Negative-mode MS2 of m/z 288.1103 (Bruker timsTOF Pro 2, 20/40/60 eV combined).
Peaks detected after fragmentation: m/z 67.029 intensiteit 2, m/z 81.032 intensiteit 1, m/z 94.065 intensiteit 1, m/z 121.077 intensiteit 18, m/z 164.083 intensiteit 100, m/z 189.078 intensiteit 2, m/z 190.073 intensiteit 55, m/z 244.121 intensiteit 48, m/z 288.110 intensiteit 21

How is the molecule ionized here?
[M-H]-
Monoisotopic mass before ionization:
289.1175
Precursor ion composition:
C13H14N5O3-
Key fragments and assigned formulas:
244.121 C12H14N5O-; 190.073 C8H8N5O-; 164.083 C8H10N3O-; 121.077 C7H9N2-
Fragment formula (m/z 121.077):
C7H9N2-
From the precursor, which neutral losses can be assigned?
CO2 (carbon dioxide) to 244.121
Give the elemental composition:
C13H15N5O3
Anyone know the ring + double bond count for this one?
9
Functional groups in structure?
carboxylic acid, amide, pyrazole
Structure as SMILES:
O=C(O)Cn1ccc(NC(=O)c2cnn(CC3CC3)c2)n1
What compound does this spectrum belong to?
2-{3-[1-(cyclopropylmethyl)-1H-pyrazole-4-amido]-1H-pyrazol-1-yl}acetic acid
